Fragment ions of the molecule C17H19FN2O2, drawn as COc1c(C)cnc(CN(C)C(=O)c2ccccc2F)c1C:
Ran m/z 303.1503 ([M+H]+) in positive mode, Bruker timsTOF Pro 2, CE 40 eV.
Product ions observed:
| m/z | rel. int. |
|---|---|
| 120.0812 | 100 |
| 123.0245 | 79 |
| 150.0918 | 42 |
| 93.0705 | 38 |
| 77.0395 | 18 |
| 95.0299 | 12 |
| 91.0549 | 11 |
| 79.0549 | 3 |
| 94.0421 | 2 |
| 135.0684 | 2 |
| 136.0561 | 2 |
| 118.0659 | 2 |
Ion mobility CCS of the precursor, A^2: 169.7
